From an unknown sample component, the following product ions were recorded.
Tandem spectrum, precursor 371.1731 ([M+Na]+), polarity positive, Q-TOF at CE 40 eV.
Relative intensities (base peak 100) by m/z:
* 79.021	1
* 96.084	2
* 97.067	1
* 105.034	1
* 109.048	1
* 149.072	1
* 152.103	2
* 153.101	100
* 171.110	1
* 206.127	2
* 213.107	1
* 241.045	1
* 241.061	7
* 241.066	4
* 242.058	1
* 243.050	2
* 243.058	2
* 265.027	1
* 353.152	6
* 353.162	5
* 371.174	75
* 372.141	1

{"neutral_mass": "348.1831", "precursor_ion": "C14H28N4NaO4S+", "fragments": "353.162 C14H26N4NaO3S+; 241.061 C8H14N2NaO3S+; 153.101 C6H14N2NaO+", "neutral_losses": "H2O (water) to 353.162", "formula": "C14H28N4O4S", "rdbe": "3", "groups": "amide; sulfonamide; urea; piperidine", "smiles": "CCNC(=O)CN(CC)C(=O)NCC1CCN(S(C)(=O)=O)CC1"}
